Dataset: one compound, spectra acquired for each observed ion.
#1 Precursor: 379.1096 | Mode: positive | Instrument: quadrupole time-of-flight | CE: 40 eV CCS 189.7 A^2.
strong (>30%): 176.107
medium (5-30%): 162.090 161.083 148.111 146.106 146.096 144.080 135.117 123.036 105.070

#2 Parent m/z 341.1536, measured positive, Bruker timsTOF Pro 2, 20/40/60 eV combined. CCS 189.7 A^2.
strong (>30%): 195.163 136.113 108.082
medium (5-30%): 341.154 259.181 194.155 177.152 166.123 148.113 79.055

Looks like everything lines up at 340.1464 from 379.1096 as [M+K]+, 340.1463 from 341.1536 as [M+H]+ neutral.
- Proposed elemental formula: C16H24N2O4S
- Key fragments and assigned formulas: from the [M+H]+ precursor, 195.163 C12H21NO+, 177.152 C12H19N+, 148.113 C10H14N+, 136.113 C9H14N+, 108.082 C7H10N+
- Translate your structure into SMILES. CC1(C)CN(S(=O)(=O)Cc2ccon2)CC2(CC3CCC2C3)O1
